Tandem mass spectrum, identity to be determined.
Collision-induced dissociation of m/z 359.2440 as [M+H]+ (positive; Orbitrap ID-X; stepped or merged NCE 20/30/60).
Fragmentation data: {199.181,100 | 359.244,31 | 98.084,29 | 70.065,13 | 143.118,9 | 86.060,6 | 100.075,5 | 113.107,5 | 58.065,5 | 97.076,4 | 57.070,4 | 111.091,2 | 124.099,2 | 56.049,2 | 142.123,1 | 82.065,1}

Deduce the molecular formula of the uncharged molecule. C20H30N4O2
SMILES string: Cc1ccc(-c2noc(CN3CCN(CC(O)C(C)(C)C)CC3)n2)cc1
